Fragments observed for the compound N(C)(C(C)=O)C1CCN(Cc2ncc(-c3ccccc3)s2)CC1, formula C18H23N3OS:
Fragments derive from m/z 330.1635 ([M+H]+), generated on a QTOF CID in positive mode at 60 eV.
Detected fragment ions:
• 147.027 → 999
• 134.019 → 894
• 84.082 → 879 <C5H10N+>
• 126.092 → 777 <C7H12NO+>
• 174.038 → 532 <C10H8NS+>
• 103.055 → 511
• 130.066 → 221
• 128.050 → 156
• 96.082 → 136 <C6H10N+>
• 140.051 → 126
• 77.040 → 50 <C6H5+>
• 140.106 → 46 <C8H14NO+>
• 70.066 → 40 <C4H8N+>
• 141.059 → 27
• 90.047 → 26
• 98.097 → 25 <C6H12N+>
